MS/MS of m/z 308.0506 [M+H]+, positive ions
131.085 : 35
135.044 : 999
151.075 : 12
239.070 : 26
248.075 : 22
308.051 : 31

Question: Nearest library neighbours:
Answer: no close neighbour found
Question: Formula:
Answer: C15H14ClNO2S
Question: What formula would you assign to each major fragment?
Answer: 135.044 C8H7O2+
Question: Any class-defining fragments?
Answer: 135.044 = methylenedioxybenzyl or methoxybenzoyl
Question: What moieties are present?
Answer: amide; methoxy; benzene ring; thiophene; aryl chloride
Question: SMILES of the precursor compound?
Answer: COc1ccc(C(=O)N2CCc3sc(Cl)cc3C2)cc1
Question: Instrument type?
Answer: Orbitrap ID-X
Question: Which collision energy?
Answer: NCE 30%
